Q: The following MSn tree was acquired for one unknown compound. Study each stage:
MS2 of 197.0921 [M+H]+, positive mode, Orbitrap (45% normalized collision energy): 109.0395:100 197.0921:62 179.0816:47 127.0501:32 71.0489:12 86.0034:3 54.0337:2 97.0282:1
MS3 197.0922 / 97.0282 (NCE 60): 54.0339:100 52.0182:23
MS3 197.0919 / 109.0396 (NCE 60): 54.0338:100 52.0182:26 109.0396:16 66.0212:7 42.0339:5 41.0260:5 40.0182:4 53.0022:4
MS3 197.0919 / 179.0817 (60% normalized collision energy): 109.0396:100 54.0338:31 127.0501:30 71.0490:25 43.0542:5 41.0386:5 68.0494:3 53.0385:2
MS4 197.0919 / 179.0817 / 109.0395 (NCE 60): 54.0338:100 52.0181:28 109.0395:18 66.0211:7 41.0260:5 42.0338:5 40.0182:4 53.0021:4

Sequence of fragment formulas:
C9H13N2O3+, minus C4H8O2 gives C5H5N2O+
C9H13N2O3+, minus H2O gives C9H11N2O2+, minus C4H6O gives C5H5N2O+
formula: C9H12N2O3
smiles: Cn1nc(C(=O)O)cc1C1CCCO1
